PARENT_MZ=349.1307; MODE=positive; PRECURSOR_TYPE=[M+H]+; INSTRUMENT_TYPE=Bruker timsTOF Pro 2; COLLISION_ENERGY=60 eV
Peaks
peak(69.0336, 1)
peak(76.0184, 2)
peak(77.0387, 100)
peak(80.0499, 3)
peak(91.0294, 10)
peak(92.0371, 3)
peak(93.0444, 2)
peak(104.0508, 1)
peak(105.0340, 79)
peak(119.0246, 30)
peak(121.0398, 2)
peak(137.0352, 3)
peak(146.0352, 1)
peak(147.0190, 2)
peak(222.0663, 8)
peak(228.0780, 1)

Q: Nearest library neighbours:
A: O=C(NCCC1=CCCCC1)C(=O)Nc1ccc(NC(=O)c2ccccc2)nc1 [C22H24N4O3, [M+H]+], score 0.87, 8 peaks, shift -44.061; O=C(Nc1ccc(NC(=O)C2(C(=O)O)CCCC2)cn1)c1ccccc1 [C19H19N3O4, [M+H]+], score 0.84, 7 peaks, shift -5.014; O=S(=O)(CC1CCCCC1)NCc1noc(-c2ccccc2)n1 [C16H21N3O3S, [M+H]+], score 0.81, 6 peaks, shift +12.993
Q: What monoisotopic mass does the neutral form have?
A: 348.1222
Q: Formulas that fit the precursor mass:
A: C13H26F2O4S2 (-1.8 ppm), C19H16N4O3 (+3.4 ppm), C13H24ClF3N2OS (-4.5 ppm), C15H28Cl2F2S (-6.5 ppm); 88 CHNOPSFCl formulas within 10 ppm
Q: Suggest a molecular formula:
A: C19H16N4O3
Q: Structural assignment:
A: O=C(Nc1ccc(NC(=O)c2cc(C3CC3)on2)cn1)c1ccccc1
Q: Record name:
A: N-(6-benzamidopyridin-3-yl)-5-cyclopropyl-1,2-oxazole-3-carboxamide
